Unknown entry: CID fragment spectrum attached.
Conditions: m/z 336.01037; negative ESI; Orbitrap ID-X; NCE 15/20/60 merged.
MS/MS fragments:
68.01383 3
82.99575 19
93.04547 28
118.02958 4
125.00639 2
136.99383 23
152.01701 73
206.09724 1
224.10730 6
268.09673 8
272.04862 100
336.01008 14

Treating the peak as [M-H]- leaves a neutral of 336.01037 + 1.0073 = 337.0176 Da.
Even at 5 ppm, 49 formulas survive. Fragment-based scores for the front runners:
C15H12ClNO4S +0.3 ppm, 84%
C8H11F4N3O3S2 -0.4 ppm, 93%
C10H9F2N3O6S -1.1 ppm, 94%
C8H12ClN7O2S2 -1.8 ppm, 94%
C13H11N3O4S2 -4.3 ppm, 94%
Tie-break: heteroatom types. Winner C13H11N3O4S2 (-4.3 ppm, RDBE 10); runner-up C10H9F2N3O6S needs more element kinds.
Assign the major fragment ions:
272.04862 C13H10N3O2S-, loss of sulfur dioxide (O2S)
152.01701 C7H6NOS-, loss of C6H4N2O3S
136.99383 C6H3NOS-, loss of C7H7N2O3S
93.04547 C5H5N2-, loss of C8H5NO4S2
82.99575 C4H3S-, loss of C9H7N3O4S
Structural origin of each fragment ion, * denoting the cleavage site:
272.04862 *c1ccsc1C(O)=C(C(=O)Nc1ccccn1)N(*)C
93.04547 *Nc1ccccn1
82.99575 *c1ccsc1*
What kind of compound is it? Amino acids, peptides, and analogues
These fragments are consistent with tenoxicam, C13H11N3O4S2 (c1cccnc1NC(=O)C1=C(O)c2sccc2S(=O)(=O)N1C).
